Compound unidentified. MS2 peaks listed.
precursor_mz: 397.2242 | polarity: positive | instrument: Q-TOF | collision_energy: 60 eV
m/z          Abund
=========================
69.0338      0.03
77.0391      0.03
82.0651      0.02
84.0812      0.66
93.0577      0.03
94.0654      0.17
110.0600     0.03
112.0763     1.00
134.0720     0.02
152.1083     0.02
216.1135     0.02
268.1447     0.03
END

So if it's [M+H]+, the molecule itself is 397.2242 - 1.0073 = 396.2169 Da.
Taking C22H28N4O3 from the 63 candidates at 10 ppm (+2.0 ppm error, RDBE 11).
Annotated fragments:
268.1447 C16H18N3O+, loss of C6H11NO2
112.0763 C6H10NO+, loss of C16H19N3O2
94.0654 C6H8N+, loss of C16H21N3O3
93.0577 C6H7N+, loss of C16H22N3O3
84.0812 C5H10N+, loss of C17H19N3O3; tetrahydropyridinium (piperidine type)
77.0391 C6H5+, loss of C16H24N4O3; phenyl
69.0338 C4H5O+, loss of C18H24N4O2
Substructures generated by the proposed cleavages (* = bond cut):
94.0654 *Nc1ccc(*)cc1
93.0577 *Nc1ccc(*)cc1
84.0812 *C1CCN(*)CC1
77.0391 *c1ccc(*)cc1
Our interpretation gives N-[4-(5-tert-butyl-1,2,4-oxadiazol-3-yl)phenyl]-1-cyclopropanecarbonylpiperidine-4-carboxamide (C22H28N4O3): CC(C)(C)c1nc(-c2ccc(NC(=O)C3CCN(C(=O)C4CC4)CC3)cc2)no1
